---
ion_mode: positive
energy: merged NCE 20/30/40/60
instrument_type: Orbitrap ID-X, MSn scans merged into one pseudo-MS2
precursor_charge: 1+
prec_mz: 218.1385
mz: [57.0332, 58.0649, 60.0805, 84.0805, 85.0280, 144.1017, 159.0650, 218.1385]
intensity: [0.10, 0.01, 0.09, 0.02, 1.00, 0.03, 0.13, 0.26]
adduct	[M]+
formula	C10H20NO4+
precursor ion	C10H20NO4+
class	Fatty acid esters
np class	Fatty acids / Fatty esters
smiles	CCC(=O)OC(CC(=O)O)C[N+](C)(C)C
name	Propionyl-L-Carnitine
reported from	Homo sapiens
